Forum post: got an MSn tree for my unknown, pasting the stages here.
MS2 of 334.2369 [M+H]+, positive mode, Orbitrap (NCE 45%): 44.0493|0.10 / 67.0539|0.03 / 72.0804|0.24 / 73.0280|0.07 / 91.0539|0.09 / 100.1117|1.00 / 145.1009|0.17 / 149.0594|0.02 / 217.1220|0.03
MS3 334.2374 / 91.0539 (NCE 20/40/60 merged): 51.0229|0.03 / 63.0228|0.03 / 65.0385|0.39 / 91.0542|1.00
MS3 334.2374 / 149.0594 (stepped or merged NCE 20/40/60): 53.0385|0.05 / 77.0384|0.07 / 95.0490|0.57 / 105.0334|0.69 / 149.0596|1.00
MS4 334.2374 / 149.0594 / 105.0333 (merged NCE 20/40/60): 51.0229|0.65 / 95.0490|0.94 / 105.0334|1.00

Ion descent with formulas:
C20H32NO3+, minus C13H25NO3 gives C7H7+
C20H32NO3+, minus C11H23NO gives C9H9O2+, minus C2H4O gives C7H5O+
Write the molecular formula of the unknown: C20H31NO3
State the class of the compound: Benzenoids / Benzene and substituted derivatives
Structure, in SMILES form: CCN(CC)CCOCCOC(=O)C1(c2ccccc2)CCCC1
Name: carbetapentane
